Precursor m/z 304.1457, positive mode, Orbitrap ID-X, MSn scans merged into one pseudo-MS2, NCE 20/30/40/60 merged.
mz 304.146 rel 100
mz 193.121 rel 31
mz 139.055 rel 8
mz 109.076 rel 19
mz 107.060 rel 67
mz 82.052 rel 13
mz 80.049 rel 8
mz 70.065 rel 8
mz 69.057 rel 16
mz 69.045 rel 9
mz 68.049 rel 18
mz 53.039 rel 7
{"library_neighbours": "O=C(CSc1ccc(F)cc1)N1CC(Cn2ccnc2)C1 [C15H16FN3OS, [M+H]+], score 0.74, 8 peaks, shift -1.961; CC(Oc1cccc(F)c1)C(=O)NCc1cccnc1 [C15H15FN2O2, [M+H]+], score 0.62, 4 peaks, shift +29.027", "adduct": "[M+H]+", "candidate_formulas": "C16H18FN3O2 (+0.4 ppm), C17H22NO2P (-1.3 ppm), C9H18FN9S (-1.9 ppm), C13H19F2N3O3 (-3.4 ppm); 14 CHNOPSFCl formulas within 5 ppm", "formula": "C16H18FN3O2", "fragments": "193.121 C10H15N3O+; 139.055 C8H8FO+; 109.076 C6H9N2+; 107.060 C6H7N2+; 82.052 C4H6N2+; 69.057 C4H7N+; 69.045 C3H5N2+; 68.049 C4H6N+", "groups": "amide; benzene ring; imidazole; aryl fluoride", "smiles": "CC(Oc1ccccc1F)C(=O)N1CC(Cn2ccnc2)C1", "name": "2-(2-fluorophenoxy)-1-{3-[(1H-imidazol-1-yl)methyl]azetidin-1-yl}propan-1-one"}
